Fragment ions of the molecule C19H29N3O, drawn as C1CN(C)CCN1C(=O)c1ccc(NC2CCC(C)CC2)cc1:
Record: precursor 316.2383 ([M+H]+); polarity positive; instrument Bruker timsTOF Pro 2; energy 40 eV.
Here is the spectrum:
High (>30%): 120.0452 [C7H6NO+], 216.1391 [C14H18NO+]
Mid (5-30%): 92.0506 [C6H6N+]
Ion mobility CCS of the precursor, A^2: 188.1
